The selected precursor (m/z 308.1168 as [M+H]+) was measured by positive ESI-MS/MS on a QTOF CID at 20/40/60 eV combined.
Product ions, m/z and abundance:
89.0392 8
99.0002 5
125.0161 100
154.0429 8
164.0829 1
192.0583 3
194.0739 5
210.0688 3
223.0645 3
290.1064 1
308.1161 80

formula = C15H18ClN3O2
groups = alcohol; tertiary amine; benzene ring; pyrrolidine; pyrazole; aryl chloride
name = (3R,4R)-1-[(3-chlorophenyl)methyl]-4-[(1-methyl-1H-pyrazol-4-yl)oxy]pyrrolidin-3-ol
smiles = Cn1cc(OC2CN(Cc3cccc(Cl)c3)CC2O)cn1
